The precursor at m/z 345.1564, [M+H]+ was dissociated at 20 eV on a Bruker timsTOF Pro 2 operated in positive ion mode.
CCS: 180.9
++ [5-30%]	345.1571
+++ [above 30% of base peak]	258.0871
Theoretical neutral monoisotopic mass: 344.1485. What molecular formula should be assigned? C17H20N4O4. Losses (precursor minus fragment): C4H9NO (morpholine) to 258.0871. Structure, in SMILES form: Cc1ccc(NC(=O)c2c[nH]c(=O)n2C)cc1C(=O)N1CCOCC1.
